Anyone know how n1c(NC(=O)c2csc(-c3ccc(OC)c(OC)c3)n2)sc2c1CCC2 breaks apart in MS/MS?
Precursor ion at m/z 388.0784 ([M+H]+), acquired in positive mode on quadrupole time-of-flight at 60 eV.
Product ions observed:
248.0378 (35), 220.0432 (116), 206.0275 (43), 205.0195 (38), 203.0278 (21), 176.0712 (617), 171.0293 (59), 169.0324 (999), 165.0008 (22), 163.0634 (289), 161.0478 (25), 154.0089 (62), 148.0399 (81), 133.0522 (33), 132.0448 (23), 125.0601 (38), 122.0368 (27), 92.0500 (24), 77.0390 (22)
